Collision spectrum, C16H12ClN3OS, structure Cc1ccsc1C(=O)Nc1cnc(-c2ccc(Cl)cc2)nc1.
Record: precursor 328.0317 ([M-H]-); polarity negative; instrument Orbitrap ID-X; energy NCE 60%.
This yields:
strong (>30%): 97.0115 [C5H5S-]
medium (5-30%): 70.9958 230.0128 [C11H5ClN3O-]
weak (<5%): 41.9982 [CNO-] 96.0038 [C5H4S-] 204.0334 [C10H7ClN3-]
